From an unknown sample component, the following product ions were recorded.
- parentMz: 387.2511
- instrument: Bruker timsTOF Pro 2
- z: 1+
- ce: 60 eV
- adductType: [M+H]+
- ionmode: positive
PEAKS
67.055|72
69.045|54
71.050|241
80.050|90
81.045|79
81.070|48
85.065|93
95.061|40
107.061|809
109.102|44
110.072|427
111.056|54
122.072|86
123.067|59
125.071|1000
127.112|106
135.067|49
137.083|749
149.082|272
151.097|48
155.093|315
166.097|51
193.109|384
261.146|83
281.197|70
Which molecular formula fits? C20H30N6O2
Resolved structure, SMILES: CC(C)C1OCCCC1Nc1cc(N2CCOC(Cn3cccn3)C2)ncn1
